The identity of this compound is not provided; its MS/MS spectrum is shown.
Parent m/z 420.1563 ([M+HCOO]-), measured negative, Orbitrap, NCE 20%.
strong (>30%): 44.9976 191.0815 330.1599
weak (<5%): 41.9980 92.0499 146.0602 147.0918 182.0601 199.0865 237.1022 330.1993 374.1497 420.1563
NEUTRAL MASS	375.1583
PRECURSOR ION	C23H22N3O5-
FRAGMENTS	330.1599 C21H20N3O-, 44.9976 CHO2-
FORMULA	C22H21N3O3
RDBE	14
GROUPS	urea, carbamate, benzene ring
SMILES	O=C(NCc1cccc2ccccc12)NCC1CN(c2ccccc2)C(=O)O1
